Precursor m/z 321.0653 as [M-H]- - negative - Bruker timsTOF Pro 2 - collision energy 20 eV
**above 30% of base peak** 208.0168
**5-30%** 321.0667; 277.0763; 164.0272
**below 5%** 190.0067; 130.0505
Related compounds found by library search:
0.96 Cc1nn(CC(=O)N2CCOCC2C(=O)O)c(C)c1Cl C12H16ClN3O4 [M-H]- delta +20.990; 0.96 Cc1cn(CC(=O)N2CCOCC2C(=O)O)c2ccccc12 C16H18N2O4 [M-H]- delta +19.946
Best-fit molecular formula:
C15H15ClN2O4
Fragmentation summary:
277.0763 C14H14ClN2O2-, 164.0272 C9H7ClN-
Detected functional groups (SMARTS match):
carboxylic acid, amide, benzene ring, indole, morpholine, aryl chloride
Annotated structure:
O=C(O)C1COCCN1C(=O)Cn1ccc2ccc(Cl)cc21
Identified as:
4-[2-(6-chloro-1H-indol-1-yl)acetyl]morpholine-3-carboxylic acid
